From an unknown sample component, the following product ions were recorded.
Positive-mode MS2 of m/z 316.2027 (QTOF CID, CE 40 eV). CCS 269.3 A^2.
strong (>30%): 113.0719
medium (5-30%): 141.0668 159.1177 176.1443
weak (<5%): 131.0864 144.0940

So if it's [M+H]+, the molecule itself is 316.2027 - 1.0073 = 315.1954 Da.
Exam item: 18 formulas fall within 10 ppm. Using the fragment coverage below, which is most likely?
C15H26FN3O3 -1.3 ppm, 81%
C18H25N3O2 +2.4 ppm, 100%
C11H22FN9O +7.3 ppm, 90%
C15H29N3O2S -8.3 ppm, 79%
C13H23F2N7 -9.1 ppm, 25%
m/z 141.0668 cannot arise from C11H22FN9O, but from C18H25N3O2 it is readily C6H9N2O2+.
Chosen: C18H25N3O2. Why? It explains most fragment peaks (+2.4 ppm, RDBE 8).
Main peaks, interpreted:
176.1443 C12H18N+, loss of C6H8N2O2
159.1177 C12H15+, loss of C6H11N3O2
141.0668 C6H9N2O2+, loss of C12H17N
131.0864 C10H11+, loss of C8H15N3O2
113.0719 C5H9N2O+, loss of C13H17NO
Fragmentation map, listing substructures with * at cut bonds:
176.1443 *N1Cc2cc(C)ccc2CC1(C)C
159.1177 *Cc1cc(C)ccc1CC(*)(C)C
141.0668 *C(=O)CN1CCCNC1=O
113.0719 *CN1CCCNC1=O
Conclusion: 1-[2-oxo-2-(3,3,7-trimethyl-1,2,3,4-tetrahydroisoquinolin-2-yl)ethyl]-1,3-diazinan-2-one, C18H25N3O2, N1CCCN(CC(=O)N2Cc3cc(C)ccc3CC2(C)C)C1=O.
